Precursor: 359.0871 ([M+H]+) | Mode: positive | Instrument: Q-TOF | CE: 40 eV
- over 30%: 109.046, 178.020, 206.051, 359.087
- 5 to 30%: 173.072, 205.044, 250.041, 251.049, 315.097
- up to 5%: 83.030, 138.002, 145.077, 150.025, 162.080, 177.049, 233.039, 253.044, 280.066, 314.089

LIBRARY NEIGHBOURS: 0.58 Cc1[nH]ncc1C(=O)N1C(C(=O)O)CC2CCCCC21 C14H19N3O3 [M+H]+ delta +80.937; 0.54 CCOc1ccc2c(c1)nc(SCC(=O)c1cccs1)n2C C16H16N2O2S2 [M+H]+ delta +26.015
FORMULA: C18H15FN2O3S
FRAGMENTS: 315.097 C17H16FN2OS+; 251.049 C11H11N2O3S+; 250.041 C11H10N2O3S+; 206.051 C10H10N2OS+; 109.046 C7H6F+
DIAGNOSTIC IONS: 109.046 = fluorobenzyl
SMILES: Cc1c(C(=O)OCc2ccccc2F)sc2nc3n(c(=O)c12)CCC3
